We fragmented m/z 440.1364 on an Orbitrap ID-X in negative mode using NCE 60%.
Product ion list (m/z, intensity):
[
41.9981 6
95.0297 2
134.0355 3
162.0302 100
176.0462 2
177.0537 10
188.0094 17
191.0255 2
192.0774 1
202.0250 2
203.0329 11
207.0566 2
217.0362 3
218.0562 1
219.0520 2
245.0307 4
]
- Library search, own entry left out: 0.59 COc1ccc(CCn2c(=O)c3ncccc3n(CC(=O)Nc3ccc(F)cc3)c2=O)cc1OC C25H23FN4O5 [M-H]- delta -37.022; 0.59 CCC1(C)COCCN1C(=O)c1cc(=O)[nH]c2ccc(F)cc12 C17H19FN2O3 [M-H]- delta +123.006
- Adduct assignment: [M-H]-
- Monoisotopic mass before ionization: 441.1448
- Formula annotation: C21H20FN5O5
- Give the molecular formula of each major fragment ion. 203.0329 C9H5N3O3-; 177.0537 C8H7N3O2-; 41.9981 CNO-
- Proposed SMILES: COc1cc2nc(NC(=O)CN3C(=O)NC(C)(c4ccc(F)cc4)C3=O)[nH]c2cc1OC
